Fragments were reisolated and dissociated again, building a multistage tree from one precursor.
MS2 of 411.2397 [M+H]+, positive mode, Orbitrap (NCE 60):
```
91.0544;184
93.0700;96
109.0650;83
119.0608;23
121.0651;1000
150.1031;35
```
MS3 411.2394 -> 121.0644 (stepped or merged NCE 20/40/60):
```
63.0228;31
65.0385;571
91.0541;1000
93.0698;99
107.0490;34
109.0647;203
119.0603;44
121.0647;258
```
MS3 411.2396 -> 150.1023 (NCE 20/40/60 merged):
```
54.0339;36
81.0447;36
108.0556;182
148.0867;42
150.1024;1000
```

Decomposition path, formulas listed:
C23H31N4O3+ -(C15H22N4O2)-> C8H9O+
C23H31N4O3+ -(C15H19NO3)-> C8H12N3+
formula: C23H30N4O3
smiles: COc1ccccc1C1(C(=O)NC2CCCN(c3ccn(C)n3)C2=O)CCCCC1
